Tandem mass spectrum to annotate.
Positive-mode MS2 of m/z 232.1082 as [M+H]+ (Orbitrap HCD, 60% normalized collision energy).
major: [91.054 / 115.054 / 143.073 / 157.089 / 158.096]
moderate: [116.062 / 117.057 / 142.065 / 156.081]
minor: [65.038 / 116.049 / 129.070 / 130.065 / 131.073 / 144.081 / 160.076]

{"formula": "C12H13N3O2", "groups": "carboxylic acid; benzene ring", "smiles": "c1cc(C)ccc1-n1nnc(CC(=O)O)c1C"}
